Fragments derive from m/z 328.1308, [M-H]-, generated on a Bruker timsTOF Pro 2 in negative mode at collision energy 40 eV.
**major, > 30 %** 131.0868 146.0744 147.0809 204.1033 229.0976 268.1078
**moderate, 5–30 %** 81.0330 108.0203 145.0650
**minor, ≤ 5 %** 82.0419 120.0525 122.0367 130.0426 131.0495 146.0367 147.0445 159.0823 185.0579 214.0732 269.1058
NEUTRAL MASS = 329.1376
PRECURSOR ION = C17H18N3O4-
FRAGMENTS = 147.0809 C10H11O-, 146.0744 C8H8N3-, 131.0868 C10H11-
FORMULA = C17H19N3O4
RDBE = 10
GROUPS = carboxylic acid; amide; methoxy; benzene ring; pyrazole
NAME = 2-{3-[1-(3-methoxy-4-methylphenyl)cyclopropaneamido]-1H-pyrazol-1-yl}acetic acid
SMILES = COc1cc(C2(C(=O)Nc3ccn(CC(=O)O)n3)CC2)ccc1C
